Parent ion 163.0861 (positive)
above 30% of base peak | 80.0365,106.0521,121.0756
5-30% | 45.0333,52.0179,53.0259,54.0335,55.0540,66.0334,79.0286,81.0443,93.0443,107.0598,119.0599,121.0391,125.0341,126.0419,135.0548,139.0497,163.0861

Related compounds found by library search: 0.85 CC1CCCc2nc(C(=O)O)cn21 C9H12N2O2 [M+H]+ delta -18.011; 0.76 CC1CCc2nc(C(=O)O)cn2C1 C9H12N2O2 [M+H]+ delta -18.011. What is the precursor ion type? [M+H-H2O]+. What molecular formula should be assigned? C9H12N2O2. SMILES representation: CC1CCCc2ncc(C(=O)O)n21. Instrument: Orbitrap ID-X. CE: NCE 60%.
